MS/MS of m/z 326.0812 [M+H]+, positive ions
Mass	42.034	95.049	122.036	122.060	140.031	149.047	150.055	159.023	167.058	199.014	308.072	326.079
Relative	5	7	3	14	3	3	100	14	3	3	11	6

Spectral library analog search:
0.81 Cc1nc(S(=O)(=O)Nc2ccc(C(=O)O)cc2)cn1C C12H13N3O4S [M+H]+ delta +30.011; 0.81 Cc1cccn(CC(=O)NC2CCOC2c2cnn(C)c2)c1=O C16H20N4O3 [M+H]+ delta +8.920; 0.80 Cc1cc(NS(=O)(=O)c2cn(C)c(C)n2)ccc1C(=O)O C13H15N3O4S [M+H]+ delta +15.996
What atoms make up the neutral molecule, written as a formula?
C13H15N3O5S
For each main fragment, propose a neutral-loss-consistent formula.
308.072 C13H14N3O4S+; 150.055 C8H8NO2+; 149.047 C8H7NO2+; 122.060 C7H8NO+; 95.049 C6H7O+
Output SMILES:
COc1ccc(C(=O)O)c(NS(=O)(=O)c2cn(C)nc2C)c1
Instrument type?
Orbitrap ID-X
Energy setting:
stepped or merged NCE 15/20/60
